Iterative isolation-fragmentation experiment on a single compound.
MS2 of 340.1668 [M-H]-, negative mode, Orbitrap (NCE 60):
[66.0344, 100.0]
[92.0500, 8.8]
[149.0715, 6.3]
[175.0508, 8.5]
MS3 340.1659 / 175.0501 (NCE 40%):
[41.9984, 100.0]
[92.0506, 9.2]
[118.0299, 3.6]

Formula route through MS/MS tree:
C19H22N3O3-, minus C10H15NO gives C9H7N2O2-
FORMULA: C19H23N3O3
SMILES: n1(C2(CC(=O)Nc3cccc(C(=O)NC)c3)CCOCC2)cccc1
